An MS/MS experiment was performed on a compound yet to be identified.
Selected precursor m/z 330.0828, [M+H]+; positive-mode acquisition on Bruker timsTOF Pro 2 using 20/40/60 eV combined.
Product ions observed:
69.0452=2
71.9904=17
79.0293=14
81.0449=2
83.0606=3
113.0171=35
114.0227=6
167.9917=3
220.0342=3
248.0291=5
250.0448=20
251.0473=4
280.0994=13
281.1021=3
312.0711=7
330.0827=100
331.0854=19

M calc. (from [M+H]+): 330.0828 - 1.0073 = 329.0755 Da
Of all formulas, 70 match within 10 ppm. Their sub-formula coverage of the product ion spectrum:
C12H13F2N5O2S -0.8 ppm, 86%
C13H17FN3O2PS -2.4 ppm, 88%
C15H12FN5OS +2.6 ppm, 86%
Same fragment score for C15H12FN5OS and C13H17FN3O2PS; reported formula C15H12FN5OS (error +2.6 ppm, RDBE 12).
Fragment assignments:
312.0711 C15H11FN5S+, loss of water (H2O)
250.0448 C11H9FN3OS+, loss of C4H4N2
248.0291 C11H7FN3OS+, loss of C4H6N2
167.9917 C7H3FNOS+, loss of C8H10N4
113.0171 C4H5N2S+, loss of C11H8FN3O
83.0606 C4H7N2+, loss of C11H6FN3OS
79.0293 C4H3N2+, loss of C11H10FN3OS
Each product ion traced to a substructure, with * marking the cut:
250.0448 *C(=O)Nc1cc(F)ccc1Sc1nccn1C
248.0291 *Sc1ccc(F)cc1NC(=O)c1cnccn1
167.9917 *Sc1ccc(F)cc1NC(*)=O
113.0171 *Sc1nccn1C
Result: N-{5-fluoro-2-[(1-methyl-1H-imidazol-2-yl)sulfanyl]phenyl}pyrazine-2-carboxamide | C15H12FN5OS | c1nccnc1C(=O)Nc1cc(F)ccc1Sc1nccn1C
